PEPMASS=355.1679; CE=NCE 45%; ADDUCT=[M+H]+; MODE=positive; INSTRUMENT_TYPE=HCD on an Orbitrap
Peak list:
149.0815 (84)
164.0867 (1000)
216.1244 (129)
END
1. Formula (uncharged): C18H19FN6O
2. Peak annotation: 216.1244 C11H14N5+; 164.0867 C10H11FN+; 149.0815 C7H9N4+
3. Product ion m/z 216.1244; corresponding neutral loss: C7H6FNO
4. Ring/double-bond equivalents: 12
5. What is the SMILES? CCc1cc(NC2CCCN(c3ccccc3F)C2=O)n2ncnc2n1
